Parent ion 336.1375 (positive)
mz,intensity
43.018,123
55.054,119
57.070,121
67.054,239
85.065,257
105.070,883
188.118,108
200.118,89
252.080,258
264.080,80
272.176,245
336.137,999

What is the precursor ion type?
[M+H]+
Candidate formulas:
C16H21N3O3S (-0.4 ppm), C14H23FNO5P (+1.3 ppm), C13H22FN3O4S (-3.8 ppm); 31 CHNOPSFCl formulas within 5 ppm
Formula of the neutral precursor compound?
C16H21N3O3S
Which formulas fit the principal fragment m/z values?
264.080 C12H14N3O2S+; 252.080 C11H14N3O2S+; 105.070 C8H9+; 85.065 C5H9O+; 67.054 C5H7+; 57.070 C4H9+; 55.054 C4H7+; 43.018 C2H3O+
Putative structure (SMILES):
Cc1cccc(CS(=O)(=O)Nc2cnn(C3CCOCC3)c2)c1
Instrument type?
Orbitrap ID-X
Which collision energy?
NCE 20/30/60 merged
